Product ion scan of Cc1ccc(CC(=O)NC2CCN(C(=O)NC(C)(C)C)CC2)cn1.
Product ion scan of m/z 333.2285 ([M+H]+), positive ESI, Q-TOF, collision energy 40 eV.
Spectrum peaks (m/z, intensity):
134.061 999
151.087 624
84.081 577
260.139 379
127.087 353
234.160 283
106.066 269
232.108 96
101.108 82
217.134 73
133.077 66
82.065 39
99.056 33
189.103 31
67.054 22
CCS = 180.2
